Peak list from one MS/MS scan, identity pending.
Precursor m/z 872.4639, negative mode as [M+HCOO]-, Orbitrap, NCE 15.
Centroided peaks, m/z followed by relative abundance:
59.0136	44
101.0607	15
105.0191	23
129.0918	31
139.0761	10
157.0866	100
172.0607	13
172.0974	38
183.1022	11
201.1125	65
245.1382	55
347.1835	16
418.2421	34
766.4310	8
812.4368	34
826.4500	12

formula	C42H69NO15
smiles	COC1C(OC(C)=O)CC(=O)OC(C)CC=CC=CC(O)C(C)CC(CC=O)C1OC1OC(C)C(OC2CC(C)(O)C(OC(=O)CC(C)C)C(C)O2)C(N(C)C)C1O
name	josamycin
